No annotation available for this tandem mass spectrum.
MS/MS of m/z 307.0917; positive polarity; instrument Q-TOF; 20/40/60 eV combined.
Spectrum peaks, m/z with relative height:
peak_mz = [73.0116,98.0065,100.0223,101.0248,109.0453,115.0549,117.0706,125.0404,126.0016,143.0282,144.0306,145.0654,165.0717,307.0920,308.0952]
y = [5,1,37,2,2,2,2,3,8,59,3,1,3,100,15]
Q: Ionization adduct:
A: [M+H]+
Q: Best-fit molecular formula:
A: C15H15FN2O2S
Q: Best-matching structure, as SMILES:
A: Cc1ncsc1C(=O)NC1CCCOc2c(F)cccc21
Q: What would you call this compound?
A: N-(9-fluoro-2,3,4,5-tetrahydro-1-benzoxepin-5-yl)-4-methyl-1,3-thiazole-5-carboxamide
